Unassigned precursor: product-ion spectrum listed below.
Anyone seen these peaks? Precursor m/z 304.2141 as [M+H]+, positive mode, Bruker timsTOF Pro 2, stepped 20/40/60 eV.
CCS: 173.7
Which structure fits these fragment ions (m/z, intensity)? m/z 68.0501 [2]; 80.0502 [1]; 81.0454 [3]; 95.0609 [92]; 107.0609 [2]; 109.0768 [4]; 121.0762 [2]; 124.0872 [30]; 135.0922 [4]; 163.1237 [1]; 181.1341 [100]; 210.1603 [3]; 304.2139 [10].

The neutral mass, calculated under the [M+H]+ assumption, is 304.2141 - 1.0073 = 303.2068 Da.
8 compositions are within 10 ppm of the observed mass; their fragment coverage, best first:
C16H25N5O +3.0 ppm, 100%
C13H26FN5O2 -0.8 ppm, 96%
C14H30N3O2P -2.4 ppm, 96%
The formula C16H25N5O best accounts for the observed fragments, at +3.0 ppm and RDBE 7.
Annotated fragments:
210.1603 C11H20N3O+, loss of C5H6N2
181.1341 C10H17N2O+, loss of C6H9N3
135.0922 C8H11N2+, loss of C8H15N3O
124.0872 C6H10N3+, loss of C10H16N2O
109.0768 C6H9N2+, loss of C10H17N3O
95.0609 C5H7N2+, loss of C11H19N3O
81.0454 C4H5N2+, loss of C12H21N3O
Give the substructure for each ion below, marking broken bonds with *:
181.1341 *C1CCCOC1c1ccnn1CC
124.0872 *CNCc1n[nH]cc1C
109.0768 *C(*)c1ccnn1CC
81.0454 *c1n[nH]cc1C
The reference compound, CCn1nccc1C1OCCCC1CNCc1n[nH]cc1C, has the formula C16H25N5O.
